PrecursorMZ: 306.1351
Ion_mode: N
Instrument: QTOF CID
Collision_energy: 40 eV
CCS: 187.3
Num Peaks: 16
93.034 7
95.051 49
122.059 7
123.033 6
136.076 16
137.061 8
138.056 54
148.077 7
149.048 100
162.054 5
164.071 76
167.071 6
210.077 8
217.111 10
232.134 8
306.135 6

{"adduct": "[M-H]-", "formula": "C16H21NO5", "smiles": "Cc1coc(C)c1C(=O)NC1CCOC2(C1)CC(C(=O)O)C2"}
